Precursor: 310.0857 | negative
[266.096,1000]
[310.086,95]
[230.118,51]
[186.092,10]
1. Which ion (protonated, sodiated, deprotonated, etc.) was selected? [M-H]-
2. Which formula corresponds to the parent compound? C15H18ClNO4
3. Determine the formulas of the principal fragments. 266.096 C14H17ClNO2-; 230.118 C14H16NO2-
4. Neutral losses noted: CO2 (carbon dioxide) to 266.096
5. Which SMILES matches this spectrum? CC1CCC(CCC(=O)Nc2ccc(Cl)c(C(=O)O)c2)O1
6. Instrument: Bruker timsTOF Pro 2
7. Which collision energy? 20/40 eV combined
8. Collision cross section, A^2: 173.3
